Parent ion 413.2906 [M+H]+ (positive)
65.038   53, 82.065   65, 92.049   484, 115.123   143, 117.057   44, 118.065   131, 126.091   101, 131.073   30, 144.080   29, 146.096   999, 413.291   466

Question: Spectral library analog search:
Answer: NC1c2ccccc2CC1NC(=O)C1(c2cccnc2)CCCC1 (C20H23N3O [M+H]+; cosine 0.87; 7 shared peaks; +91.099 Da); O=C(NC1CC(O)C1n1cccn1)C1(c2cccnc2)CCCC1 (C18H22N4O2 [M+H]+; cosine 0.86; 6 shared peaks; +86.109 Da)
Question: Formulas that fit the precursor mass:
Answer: C24H36N4O2 (-1.2 ppm), C19H36F4N4O (+1.9 ppm), C19H39F3N4S (-3.5 ppm); 21 CHNOPSFCl formulas within 5 ppm
Question: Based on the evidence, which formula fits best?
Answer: C24H36N4O2
Question: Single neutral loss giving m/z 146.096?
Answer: C14H25N3O2
Question: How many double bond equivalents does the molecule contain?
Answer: 9
Question: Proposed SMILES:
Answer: N1(C(=O)CC2CCN(C(=O)C3(c4cccnc4)CCCC3)CC2)CCN(CC)CC1
Question: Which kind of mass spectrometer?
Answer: Orbitrap ID-X, MSn scans merged into one pseudo-MS2
Question: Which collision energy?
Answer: merged NCE 15/20/40/45/60
